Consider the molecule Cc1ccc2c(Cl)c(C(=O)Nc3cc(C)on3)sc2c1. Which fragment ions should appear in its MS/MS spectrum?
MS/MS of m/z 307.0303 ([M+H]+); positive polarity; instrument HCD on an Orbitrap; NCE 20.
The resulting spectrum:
125.0340 ... 0.16 "C5H5N2O2+"; 183.0025 ... 0.13 "C9H8ClS+"; 208.9818 ... 1.00 "C10H6ClOS+"; 264.0240 ... 0.02; 265.0194 ... 0.06 "C12H10ClN2OS+"; 272.0613 ... 0.02 "C14H12N2O2S+"; 289.0196 ... 0.02 "C14H10ClN2OS+"; 307.0301 ... 0.30 "C14H12ClN2O2S+"
